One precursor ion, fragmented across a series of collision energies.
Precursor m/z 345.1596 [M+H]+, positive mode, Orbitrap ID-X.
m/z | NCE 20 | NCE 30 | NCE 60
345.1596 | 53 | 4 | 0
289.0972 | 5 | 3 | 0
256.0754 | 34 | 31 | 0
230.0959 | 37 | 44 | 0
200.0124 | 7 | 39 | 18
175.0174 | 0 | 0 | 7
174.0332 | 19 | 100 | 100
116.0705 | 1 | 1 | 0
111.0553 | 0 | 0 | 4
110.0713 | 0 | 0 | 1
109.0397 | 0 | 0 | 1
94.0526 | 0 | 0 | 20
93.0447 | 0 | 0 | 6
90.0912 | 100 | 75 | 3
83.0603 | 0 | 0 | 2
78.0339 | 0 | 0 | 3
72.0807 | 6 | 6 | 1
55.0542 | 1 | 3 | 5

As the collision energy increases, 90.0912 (C4H12NO+) gives way to 174.0332 (C5H8N3O2S+) as the dominant ion.
Key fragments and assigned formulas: 256.0754 C10H14N3O3S+, 230.0959 C9H16N3O2S+, 200.0124 C6H6N3O3S+, 174.0332 C5H8N3O2S+, 94.0526 C5H6N2+, 90.0912 C4H12NO+. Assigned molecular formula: C14H24N4O4S. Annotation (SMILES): CCC(CO)NC(=O)Nc1ccc(S(=O)(=O)NC(C)(C)C)cn1.
